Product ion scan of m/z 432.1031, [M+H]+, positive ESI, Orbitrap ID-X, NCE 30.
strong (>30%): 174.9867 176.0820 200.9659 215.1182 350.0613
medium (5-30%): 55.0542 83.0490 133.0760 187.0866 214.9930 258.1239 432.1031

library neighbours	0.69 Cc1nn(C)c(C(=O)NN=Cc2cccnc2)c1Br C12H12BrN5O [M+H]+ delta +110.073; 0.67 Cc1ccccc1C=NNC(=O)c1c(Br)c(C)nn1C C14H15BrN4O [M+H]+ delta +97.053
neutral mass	431.0957
formula	C19H22BrN5O2
precursor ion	C19H23BrN5O2+
fragments	350.0613 C14H17BrN5O+; 215.1182 C13H15N2O+; 200.9659 C6H6BrN2O+; 176.0820 C9H10N3O+; 174.9867 C5H8BrN2+
smiles	C1CCC1C(=O)Nc1cccc(C(C)=NNC(=O)c2c(Br)c(C)nn2C)c1
